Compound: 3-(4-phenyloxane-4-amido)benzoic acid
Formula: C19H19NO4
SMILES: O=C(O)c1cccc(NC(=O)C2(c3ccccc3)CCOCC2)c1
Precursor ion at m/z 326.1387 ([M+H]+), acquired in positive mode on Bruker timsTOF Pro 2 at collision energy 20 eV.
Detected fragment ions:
91.0534 (34, C7H7+), 105.0692 (21, C8H9+), 117.0713 (87, C9H9+), 131.0885 (21), 133.0276 (27, C8H5O2+), 133.0644 (78, C9H9O+), 133.1023 (24, C10H13+), 143.0856 (107, C11H11+), 161.0608 (165, C10H9O2+), 161.0972 (999, C11H13O+), 208.1446 (209), 326.1351 (39)
